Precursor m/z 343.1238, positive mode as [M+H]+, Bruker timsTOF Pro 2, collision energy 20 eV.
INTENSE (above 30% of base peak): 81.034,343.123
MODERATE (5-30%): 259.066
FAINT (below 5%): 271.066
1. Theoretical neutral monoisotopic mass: 342.1150
2. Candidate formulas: C17H24ClO3P (+4.0 ppm), C17H18N4O2S (+4.3 ppm), C22H18N2S (-7.4 ppm); 78 CHNOPSFCl formulas within 10 ppm
3. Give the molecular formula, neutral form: C17H18N4O2S
4. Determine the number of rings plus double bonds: 11
5. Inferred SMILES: c1ccc(-c2nnc(SC3CCOCC3)n2Cc2ccco2)nc1
6. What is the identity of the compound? 2-{4-[(furan-2-yl)methyl]-5-(oxan-4-ylsulfanyl)-4H-1,2,4-triazol-3-yl}pyridine
